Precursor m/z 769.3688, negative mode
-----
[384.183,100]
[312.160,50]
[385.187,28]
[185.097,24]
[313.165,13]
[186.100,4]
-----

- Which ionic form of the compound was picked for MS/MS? [2M-H]-
- Monoisotopic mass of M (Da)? 385.1889
- Predicted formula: C22H27NO5
- What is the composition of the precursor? C44H53N2O10-
- Connectivity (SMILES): CC(C)c1cccc(-c2ccc(C(=O)N(CCC(=O)O)C3CCOCC3)o2)c1
- Exam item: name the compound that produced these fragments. 3-[N-(oxan-4-yl)-1-{5-[3-(propan-2-yl)phenyl]furan-2-yl}formamido]propanoic acid
- Instrument: Bruker timsTOF Pro 2
- Which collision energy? 20/40/60 eV combined
- CCS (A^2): 274.7
